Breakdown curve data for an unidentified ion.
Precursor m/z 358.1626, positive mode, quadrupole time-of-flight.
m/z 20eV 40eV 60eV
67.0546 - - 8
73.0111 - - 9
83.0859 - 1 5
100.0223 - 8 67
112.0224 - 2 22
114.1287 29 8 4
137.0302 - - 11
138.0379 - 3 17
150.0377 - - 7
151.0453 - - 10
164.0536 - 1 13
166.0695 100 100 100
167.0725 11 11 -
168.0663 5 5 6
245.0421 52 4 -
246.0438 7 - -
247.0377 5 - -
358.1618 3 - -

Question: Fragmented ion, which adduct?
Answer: [M+H]+
Question: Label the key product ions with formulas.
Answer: 245.0421 C9H13N2O2S2+, 166.0695 C9H12NS+, 164.0536 C9H10NS+, 151.0453 C8H9NS+, 138.0379 C7H8NS+, 137.0302 C7H7NS+, 114.1287 C7H16N+, 112.0224 C5H6NS+
Question: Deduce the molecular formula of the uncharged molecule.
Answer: C16H27N3O2S2
Question: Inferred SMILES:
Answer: Cc1csc(C2(NS(=O)(=O)N(C)C3CCCCC3)CCCC2)n1
